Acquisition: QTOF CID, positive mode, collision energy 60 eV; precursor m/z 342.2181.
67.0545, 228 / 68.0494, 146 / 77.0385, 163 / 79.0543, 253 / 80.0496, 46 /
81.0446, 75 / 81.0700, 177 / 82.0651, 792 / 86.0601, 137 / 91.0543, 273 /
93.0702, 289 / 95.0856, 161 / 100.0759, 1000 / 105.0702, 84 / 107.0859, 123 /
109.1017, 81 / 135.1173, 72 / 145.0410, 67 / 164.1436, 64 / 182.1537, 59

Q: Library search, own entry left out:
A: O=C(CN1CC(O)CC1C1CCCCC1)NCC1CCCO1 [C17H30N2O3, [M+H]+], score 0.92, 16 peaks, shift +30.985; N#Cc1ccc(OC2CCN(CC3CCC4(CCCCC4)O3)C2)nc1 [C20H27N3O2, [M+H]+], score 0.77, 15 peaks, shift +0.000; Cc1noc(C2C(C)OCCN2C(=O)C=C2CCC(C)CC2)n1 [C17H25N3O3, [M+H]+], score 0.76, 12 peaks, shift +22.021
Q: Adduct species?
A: [M+H]+
Q: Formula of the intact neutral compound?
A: C20H27N3O2
Q: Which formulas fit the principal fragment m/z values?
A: 100.0759 C5H10NO+, 93.0702 C7H9+, 91.0543 C7H7+, 82.0651 C5H8N+, 79.0543 C6H7+
Q: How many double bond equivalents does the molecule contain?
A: 9
Q: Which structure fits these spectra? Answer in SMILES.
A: N#Cc1ccccc1NC(=O)CCN1CC(O)CC1C1CCCCC1
Q: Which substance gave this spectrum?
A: N-(2-cyanophenyl)-3-(2-cyclohexyl-4-hydroxypyrrolidin-1-yl)propanamide
